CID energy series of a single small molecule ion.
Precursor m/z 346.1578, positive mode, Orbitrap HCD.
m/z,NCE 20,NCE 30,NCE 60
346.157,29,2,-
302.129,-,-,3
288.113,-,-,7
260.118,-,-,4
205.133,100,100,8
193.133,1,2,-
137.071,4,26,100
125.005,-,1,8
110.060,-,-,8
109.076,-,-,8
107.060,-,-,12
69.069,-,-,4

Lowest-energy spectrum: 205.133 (C12H17N2O+) on top. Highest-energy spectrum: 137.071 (C7H9N2O+) on top.
{"adduct": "[M+H]+", "fragments": "205.133 C12H17N2O+, 137.071 C7H9N2O+, 107.060 C6H7N2+", "formula": "C18H23N3O2S", "smiles": "Cc1csc(C(=O)NCc2nn(C3CCCC3)c3c2COCC3)c1"}
